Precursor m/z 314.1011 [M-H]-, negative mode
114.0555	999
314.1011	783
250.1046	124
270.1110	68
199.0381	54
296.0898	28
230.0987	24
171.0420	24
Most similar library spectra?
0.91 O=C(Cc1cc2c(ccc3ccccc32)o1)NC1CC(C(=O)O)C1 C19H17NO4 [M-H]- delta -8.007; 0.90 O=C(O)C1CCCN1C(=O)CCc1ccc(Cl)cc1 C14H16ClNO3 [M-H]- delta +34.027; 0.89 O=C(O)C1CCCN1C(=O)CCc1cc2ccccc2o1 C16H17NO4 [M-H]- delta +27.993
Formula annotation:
C15H16F3NO3
Give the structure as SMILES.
FC(F)(F)c1ccc(CCC(=O)N2CCCC2C(=O)O)cc1
MS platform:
Bruker timsTOF Pro 2
Which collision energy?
20 eV
CCS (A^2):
242.5
